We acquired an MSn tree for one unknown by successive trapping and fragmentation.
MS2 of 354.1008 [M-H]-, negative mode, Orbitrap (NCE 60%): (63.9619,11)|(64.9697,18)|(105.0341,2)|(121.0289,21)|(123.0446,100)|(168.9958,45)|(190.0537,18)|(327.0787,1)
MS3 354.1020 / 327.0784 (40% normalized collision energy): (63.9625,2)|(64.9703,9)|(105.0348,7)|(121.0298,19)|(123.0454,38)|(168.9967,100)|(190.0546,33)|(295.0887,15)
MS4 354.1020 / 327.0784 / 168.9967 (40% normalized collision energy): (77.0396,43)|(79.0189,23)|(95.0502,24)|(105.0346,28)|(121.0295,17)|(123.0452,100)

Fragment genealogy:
C16H20NO6S-, minus C2H3 gives C14H17NO6S-, minus C7H12NO3 gives C7H5O3S-
Q: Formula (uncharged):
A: C16H21NO6S
Q: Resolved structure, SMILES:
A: COc1ccc(CC(=O)O)cc1S(=O)(=O)N1CCC2(CCO2)CC1
